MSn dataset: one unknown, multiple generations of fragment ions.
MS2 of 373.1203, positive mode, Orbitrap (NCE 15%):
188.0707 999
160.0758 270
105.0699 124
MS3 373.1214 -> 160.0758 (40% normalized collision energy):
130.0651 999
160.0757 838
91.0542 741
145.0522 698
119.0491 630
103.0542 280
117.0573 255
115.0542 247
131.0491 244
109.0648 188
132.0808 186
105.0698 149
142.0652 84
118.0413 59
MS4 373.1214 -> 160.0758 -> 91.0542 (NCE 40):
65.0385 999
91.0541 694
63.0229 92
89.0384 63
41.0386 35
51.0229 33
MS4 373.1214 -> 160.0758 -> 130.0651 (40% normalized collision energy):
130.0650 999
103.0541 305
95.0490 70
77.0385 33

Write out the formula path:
C19H21N2O4S+ -(C9H11NO3S)-> C10H10NO+ -(C3H3NO)-> C7H7+
C19H21N2O4S+ -(C9H11NO3S)-> C10H10NO+ -(CH2O)-> C9H8N+
Give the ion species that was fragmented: [M+H]+. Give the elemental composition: C19H20N2O4S. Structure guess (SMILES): Cc1ccccc1CS(=O)(=O)NC(=O)CN1CCc2ccccc2C1=O.
